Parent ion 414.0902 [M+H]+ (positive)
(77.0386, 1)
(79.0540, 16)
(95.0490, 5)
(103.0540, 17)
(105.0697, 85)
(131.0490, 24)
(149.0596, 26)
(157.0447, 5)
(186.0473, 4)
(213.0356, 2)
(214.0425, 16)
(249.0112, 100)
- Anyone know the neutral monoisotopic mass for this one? 413.0830
- Elemental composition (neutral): C22H17ClFNO4
- Which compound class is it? Benzenoids > Benzene and substituted derivatives > Benzoic acids and derivatives
- Report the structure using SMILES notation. c1(C(=O)O)ccc(C(C)NC(=O)c2cc(Cl)ccc2Oc2ccc(F)cc2)cc1
- MS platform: Orbitrap ID-X
- Energy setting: NCE 60%
